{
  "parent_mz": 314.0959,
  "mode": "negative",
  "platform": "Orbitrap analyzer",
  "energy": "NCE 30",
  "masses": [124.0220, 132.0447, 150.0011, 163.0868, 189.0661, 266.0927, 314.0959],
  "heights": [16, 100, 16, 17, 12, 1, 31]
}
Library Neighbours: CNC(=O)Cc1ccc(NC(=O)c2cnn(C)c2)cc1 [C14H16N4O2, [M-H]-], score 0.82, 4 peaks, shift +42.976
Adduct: [M-H]-
Formula: C16H17N3O2S
Groups: amide, thioether, benzene ring, pyridine
Smiles: CNC(=O)Cc1ccc(NC(=O)c2cccnc2SC)cc1
